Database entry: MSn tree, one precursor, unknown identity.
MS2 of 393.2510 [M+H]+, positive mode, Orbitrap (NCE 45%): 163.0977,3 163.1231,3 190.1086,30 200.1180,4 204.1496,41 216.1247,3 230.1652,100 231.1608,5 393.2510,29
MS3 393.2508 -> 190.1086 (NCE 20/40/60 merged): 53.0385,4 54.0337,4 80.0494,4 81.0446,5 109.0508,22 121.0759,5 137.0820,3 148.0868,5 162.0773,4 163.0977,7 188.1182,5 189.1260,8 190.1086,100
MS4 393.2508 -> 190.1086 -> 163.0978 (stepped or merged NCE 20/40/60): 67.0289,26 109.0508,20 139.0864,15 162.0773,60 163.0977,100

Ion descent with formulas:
C21H29N8+ -(C12H17N3)-> C9H12N5+ -(CHN)-> C8H11N4+
FORMULA	C21H28N8
SMILES	CCc1c(C)nc(C2CC2)nc1N1CCN(c2c(C)c(C)nc3ncnn23)CC1
